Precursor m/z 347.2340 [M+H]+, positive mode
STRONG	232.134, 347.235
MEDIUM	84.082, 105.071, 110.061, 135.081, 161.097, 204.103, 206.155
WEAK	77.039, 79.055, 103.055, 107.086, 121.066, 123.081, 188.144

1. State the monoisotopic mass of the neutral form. 346.2256
2. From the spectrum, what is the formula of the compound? C20H30N2O3
3. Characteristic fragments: 84.082 = tetrahydropyridinium (piperidine type), 77.039 = phenyl
4. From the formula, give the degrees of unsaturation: 7
5. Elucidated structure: Cc1ccc(C)c(OC2CCN(C(=O)NCC3CCCOC3)CC2)c1
6. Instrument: Bruker timsTOF Pro 2
7. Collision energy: stepped 20/40/60 eV
8. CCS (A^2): 191.7
